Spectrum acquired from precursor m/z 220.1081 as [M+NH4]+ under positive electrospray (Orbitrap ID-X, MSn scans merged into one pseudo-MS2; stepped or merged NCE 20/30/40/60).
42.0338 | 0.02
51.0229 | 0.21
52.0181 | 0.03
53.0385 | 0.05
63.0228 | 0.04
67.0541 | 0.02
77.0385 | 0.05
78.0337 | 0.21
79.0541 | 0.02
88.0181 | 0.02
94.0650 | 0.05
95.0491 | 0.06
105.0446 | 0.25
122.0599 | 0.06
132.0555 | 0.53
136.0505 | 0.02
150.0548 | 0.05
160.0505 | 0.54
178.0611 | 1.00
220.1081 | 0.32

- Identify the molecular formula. C11H10N2O2
- Molecular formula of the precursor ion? C11H14N3O2+
- What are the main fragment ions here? 77.0385 C6H5+
- What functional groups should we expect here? carboxylic acid, benzene ring
- Predicted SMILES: O=C(O)c1ccc2nc(C)c(C)nc2c1
